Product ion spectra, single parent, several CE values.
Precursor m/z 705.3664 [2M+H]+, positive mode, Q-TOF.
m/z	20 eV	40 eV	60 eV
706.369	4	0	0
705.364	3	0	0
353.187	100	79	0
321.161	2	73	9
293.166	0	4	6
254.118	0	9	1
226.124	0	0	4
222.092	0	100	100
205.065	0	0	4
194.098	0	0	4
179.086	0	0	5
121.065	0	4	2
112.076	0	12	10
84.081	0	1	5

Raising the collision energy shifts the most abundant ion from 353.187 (C21H25N2O3+) to 222.092 (C15H12NO+).
Can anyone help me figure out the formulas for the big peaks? 353.187 C21H25N2O3+, 321.161 C20H21N2O2+, 222.092 C15H12NO+, 112.076 C6H10NO+. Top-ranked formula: C21H24N2O3. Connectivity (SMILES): COC(C(=O)Nc1cccc(CN2CCCCC2=O)c1)c1ccccc1.
